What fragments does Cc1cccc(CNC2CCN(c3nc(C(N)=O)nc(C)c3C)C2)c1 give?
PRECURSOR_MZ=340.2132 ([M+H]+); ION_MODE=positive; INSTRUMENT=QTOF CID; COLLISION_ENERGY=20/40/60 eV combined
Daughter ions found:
intense (above 30% of base peak): m/z 105.0709 [C8H9+], 340.2156 [C19H26N5O+]
moderate (5-30%): m/z 219.1253 [C11H15N4O+], 234.1361 [C11H16N5O+]
faint (below 5%): m/z 77.0400 [C6H5+], 79.0556 [C6H7+], 103.0553 [C8H7+], 189.1144 [C10H13N4+], 191.0934 [C9H11N4O+], 207.1142
CCS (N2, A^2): 183.9
